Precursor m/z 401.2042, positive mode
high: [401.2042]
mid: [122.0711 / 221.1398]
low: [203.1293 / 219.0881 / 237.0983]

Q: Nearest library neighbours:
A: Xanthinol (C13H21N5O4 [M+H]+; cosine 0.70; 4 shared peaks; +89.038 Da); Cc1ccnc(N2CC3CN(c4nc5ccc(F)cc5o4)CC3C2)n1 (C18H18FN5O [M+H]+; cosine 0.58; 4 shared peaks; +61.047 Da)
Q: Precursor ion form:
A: [M+H]+
Q: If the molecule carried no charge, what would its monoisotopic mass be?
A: 400.1971
Q: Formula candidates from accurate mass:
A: C10H25F5N8O3 (-0.1 ppm), C18H24N8O3 (-0.5 ppm), C13H27F3N8OS (-2.8 ppm); 47 CHNOPSFCl formulas within 5 ppm
Q: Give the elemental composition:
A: C18H24N8O3
Q: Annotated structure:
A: Cn1c(=O)c2c(ncn2CC(O)CN2CCN(c3ncccn3)CC2)n(C)c1=O
Q: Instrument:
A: Orbitrap ID-X
Q: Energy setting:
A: 20% (normalized)
